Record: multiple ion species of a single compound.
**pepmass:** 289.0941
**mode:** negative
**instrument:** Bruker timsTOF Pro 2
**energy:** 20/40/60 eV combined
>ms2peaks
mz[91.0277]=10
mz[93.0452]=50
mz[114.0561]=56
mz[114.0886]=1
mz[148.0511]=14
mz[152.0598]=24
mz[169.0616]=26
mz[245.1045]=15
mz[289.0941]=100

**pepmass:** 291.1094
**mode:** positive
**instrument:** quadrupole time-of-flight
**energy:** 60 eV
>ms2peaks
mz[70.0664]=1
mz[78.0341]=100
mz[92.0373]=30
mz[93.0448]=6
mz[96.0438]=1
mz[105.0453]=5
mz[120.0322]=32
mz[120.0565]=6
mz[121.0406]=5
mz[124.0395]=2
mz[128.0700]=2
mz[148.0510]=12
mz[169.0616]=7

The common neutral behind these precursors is 290.1014 from 289.0941 as [M-H]-, 290.1021 from 291.1094 as [M+H]+.
Q: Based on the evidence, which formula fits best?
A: C13H14N4O4
Q: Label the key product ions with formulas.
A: from the [M-H]- precursor, 245.1045 C12H13N4O2-; 148.0511 C7H6N3O-; 114.0561 C5H8NO2-
Q: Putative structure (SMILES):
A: c12ccccn1c(=O)n(CC(=O)N1CCC(C(=O)O)C1)n2
